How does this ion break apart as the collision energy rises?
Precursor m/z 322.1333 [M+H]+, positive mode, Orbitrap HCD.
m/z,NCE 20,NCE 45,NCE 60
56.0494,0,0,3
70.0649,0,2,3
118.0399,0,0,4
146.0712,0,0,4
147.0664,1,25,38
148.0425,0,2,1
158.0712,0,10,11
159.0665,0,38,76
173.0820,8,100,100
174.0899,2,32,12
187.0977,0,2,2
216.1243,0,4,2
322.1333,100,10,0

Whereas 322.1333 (C14H20N5O2S+) is the most intense fragment under gentle conditions, 173.0820 (C9H9N4+) prevails under harsh ones.
1. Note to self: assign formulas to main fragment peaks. 174.0899 C9H10N4+; 173.0820 C9H9N4+; 159.0665 C8H7N4+; 158.0712 C9H8N3+; 147.0664 C7H7N4+
2. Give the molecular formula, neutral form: C14H19N5O2S
3. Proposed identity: N-methyl-N-[(1-{7H-pyrrolo[2,3-d]pyrimidin-4-yl}azetidin-3-yl)methyl]cyclopropanesulfonamide
4. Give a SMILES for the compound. CN(CC1CN(c2ncnc3[nH]ccc23)C1)S(=O)(=O)C1CC1
